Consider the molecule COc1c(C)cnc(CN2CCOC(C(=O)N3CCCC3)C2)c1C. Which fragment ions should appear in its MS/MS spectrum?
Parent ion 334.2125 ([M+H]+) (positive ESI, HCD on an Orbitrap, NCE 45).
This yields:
mass:
93.0697 120.0807 126.0913 150.0913 151.0991 168.1020 193.1336 197.1285 207.1128 235.1444 263.1395 334.2128
Rel. Int.:
4 43 5 77 18 49 92 5 5 100 26 45
